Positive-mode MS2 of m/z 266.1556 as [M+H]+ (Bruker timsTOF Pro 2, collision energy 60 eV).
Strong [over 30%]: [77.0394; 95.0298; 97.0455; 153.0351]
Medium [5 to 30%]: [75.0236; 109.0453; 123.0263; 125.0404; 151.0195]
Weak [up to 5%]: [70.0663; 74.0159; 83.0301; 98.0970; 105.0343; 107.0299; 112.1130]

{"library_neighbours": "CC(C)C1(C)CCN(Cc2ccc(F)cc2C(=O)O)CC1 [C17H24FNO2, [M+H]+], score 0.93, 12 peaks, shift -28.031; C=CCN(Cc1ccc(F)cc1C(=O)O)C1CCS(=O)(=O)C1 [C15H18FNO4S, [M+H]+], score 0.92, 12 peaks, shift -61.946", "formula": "C15H20FNO2", "fragments": "153.0351 C8H6FO2+, 151.0195 C8H4FO2+, 125.0404 C7H6FO+, 109.0453 C7H6F+, 97.0455 C6H6F+, 95.0298 C6H4F+", "smiles": "CC1CCN(Cc2ccc(F)cc2C(=O)O)C(C)C1"}
